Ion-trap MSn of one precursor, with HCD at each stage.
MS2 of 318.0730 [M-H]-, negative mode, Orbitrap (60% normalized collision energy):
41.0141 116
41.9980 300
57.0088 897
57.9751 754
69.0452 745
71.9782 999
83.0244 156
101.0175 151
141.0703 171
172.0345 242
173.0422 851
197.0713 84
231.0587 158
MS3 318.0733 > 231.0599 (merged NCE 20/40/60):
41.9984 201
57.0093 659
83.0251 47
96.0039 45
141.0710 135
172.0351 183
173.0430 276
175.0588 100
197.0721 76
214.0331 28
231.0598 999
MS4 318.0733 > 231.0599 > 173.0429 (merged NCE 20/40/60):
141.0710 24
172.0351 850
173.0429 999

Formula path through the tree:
C15H16N3OS2- -(C3H5NS)-> C12H11N2OS- -(CH2N2O)-> C11H9S-
1. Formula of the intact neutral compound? C15H17N3OS2
2. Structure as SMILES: CCNC(=S)NNC(=O)c1csc(C)c1-c1ccccc1
3. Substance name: N-ethyl-2-[(5-methyl-4-phenyl-3-thienyl)carbonyl]hydrazinecarbothioamide
